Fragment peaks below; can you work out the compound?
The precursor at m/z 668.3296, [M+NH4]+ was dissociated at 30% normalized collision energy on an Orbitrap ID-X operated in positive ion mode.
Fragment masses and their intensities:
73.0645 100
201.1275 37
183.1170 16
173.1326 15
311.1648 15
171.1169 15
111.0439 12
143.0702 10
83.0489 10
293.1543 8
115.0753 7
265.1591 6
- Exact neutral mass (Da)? 650.2938
- Precursor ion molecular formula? C33H50NO13+
- Top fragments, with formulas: 311.1648 C20H23O3+; 201.1275 C14H17O+; 173.1326 C13H17+; 171.1169 C13H15+; 73.0645 C4H9O+
- Chemical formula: C33H46O13
- how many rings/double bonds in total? 11
- What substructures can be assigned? ester; epoxide
- Output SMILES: CCC(C)(OC(C)=O)C(=O)OC1C(OC(C)=O)CC2C(C)(C3CC4C=COC4O3)C(C)CC(OC(C)=O)C2(COC(C)=O)C12CO2
- Compound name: Clerodendrin b acetate
- It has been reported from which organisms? Volkameria inermis
